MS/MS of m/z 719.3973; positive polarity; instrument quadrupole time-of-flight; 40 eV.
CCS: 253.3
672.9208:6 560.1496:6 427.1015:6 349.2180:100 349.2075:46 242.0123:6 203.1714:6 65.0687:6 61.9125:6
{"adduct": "[2M+Na]+", "formula": "C19H28N2O4", "smiles": "O(C)C1(C(=O)Nc2cc(NC(=O)C(C)(C)C)ccc2C)CCOCC1"}
